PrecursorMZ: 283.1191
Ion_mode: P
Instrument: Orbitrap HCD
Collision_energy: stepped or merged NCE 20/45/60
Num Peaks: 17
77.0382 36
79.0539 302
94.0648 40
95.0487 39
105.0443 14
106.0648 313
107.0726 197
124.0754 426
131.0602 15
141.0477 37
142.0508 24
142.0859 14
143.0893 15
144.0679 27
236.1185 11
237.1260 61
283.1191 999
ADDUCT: [M+H]+
NEUTRAL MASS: 282.1117
PRECURSOR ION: C15H15N4O2+
FRAGMENTS: 237.1260 C15H15N3+, 107.0726 C7H9N+, 106.0648 C7H8N+, 94.0648 C6H8N+, 77.0382 C6H5+
NEUTRAL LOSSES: NO2 (a nitro radical) to 237.1260
DIAGNOSTIC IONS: 77.0382 = phenyl
FORMULA: C15H14N4O2
RDBE: 11
GROUPS: nitro, benzene ring, pyridine, pyrazole
NAME: 3-methyl-1-((6-methylpyridin-2-yl)methyl)-4-nitro-1H-indazole
SMILES: c1cc(C)nc(Cn2nc(C)c3c([N+](=O)[O-])cccc32)c1
